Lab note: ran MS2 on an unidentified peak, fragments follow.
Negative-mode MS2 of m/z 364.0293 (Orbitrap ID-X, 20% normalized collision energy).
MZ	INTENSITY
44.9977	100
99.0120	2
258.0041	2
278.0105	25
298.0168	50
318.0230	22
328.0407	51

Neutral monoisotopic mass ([M+HCOO]-): 364.0293 - 44.9982 = 319.0311 Da
Elemental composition C13H12F3NOS2 (-0.4 ppm, RDBE 7), picked from 40 formulas within 5 ppm.
Top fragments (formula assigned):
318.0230 C13H11F3NOS2-, loss of formic acid from the adduct (CH2O2)
298.0168 C13H10F2NOS2-, loss of CH3FO2
Everything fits c1c(-c2ccsc2)csc1CNC(=O)CCC(F)(F)F, a C13H12F3NOS2 molecule.
Alternative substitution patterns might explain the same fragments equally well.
